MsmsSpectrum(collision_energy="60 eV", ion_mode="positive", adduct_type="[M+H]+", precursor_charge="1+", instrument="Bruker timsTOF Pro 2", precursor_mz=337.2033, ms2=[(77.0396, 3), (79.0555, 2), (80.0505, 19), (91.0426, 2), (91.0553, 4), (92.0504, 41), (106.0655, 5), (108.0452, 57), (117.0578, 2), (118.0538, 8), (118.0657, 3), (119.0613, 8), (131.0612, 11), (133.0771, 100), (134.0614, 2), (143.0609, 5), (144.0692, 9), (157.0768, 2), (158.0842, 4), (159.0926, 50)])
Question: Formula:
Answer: C20H24N4O
Question: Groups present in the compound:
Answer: secondary amine; benzene ring; pyridine; imidazole
Question: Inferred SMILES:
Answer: CC(NCc1ccc(OCC2CC2)nc1)c1nc2ccccc2n1C
